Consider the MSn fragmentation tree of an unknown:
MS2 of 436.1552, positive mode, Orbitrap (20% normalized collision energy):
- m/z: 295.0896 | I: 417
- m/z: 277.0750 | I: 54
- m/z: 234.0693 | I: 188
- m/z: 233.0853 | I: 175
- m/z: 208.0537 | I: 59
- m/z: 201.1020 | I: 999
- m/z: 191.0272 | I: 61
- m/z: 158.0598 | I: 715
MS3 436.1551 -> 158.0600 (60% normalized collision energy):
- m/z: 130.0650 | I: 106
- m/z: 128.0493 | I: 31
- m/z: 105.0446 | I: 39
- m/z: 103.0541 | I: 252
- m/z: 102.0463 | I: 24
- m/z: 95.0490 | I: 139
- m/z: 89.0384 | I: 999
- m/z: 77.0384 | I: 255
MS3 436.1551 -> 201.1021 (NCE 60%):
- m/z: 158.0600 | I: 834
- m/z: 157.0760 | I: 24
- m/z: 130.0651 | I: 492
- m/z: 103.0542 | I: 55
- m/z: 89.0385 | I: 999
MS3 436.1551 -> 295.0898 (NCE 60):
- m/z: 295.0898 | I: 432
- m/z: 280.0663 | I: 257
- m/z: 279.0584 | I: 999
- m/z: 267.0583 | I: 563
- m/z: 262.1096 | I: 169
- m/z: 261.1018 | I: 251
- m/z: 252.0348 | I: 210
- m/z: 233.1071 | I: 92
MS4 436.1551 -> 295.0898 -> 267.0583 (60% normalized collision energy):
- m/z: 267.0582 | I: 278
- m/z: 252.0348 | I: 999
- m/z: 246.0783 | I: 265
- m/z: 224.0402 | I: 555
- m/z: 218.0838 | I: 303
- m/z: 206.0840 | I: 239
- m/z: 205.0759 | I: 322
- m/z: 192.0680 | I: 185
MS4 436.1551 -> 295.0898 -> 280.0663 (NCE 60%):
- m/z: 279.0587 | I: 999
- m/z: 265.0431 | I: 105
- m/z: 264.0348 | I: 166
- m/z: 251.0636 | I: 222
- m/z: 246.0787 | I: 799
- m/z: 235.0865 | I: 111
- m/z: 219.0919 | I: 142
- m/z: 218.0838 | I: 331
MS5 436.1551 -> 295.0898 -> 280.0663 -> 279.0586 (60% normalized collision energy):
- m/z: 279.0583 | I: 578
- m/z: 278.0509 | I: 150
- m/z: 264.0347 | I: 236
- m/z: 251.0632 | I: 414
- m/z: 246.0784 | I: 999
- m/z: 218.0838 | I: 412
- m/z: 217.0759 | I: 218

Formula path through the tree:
C21H22N7O2S+ -(C11H14N6OS)-> C10H8NO+
C21H22N7O2S+ -(C9H9N5OS)-> C12H13N2O+
Q: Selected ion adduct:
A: [M+H]+
Q: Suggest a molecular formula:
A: C21H21N7O2S
Q: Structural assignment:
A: Cn1c(C(=O)NCCNC(=O)c2c(-n3cnnn3)sc3c2CCC3)cc2ccccc21
